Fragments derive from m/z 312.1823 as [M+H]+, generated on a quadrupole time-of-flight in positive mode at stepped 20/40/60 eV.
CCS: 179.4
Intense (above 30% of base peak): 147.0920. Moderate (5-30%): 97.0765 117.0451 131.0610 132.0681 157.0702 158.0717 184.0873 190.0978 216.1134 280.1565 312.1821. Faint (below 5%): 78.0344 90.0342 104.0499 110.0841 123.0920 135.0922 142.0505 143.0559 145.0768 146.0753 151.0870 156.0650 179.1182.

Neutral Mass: 311.1746
Precursor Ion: C17H22N5O+
Formula: C17H21N5O
Rdbe: 10
Groups: methoxy; aniline nitrogen; nitrile; pyridine; pyrrolidine; imidazole
Smiles: COC1CC(c2nc(C)c(C)[nH]2)N(c2ccc(C#N)c(C)n2)C1
